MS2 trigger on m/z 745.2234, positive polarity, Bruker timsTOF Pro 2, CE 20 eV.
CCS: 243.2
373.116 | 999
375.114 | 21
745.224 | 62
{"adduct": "[2M+H]+", "formula": "C18H20N4OS2"}
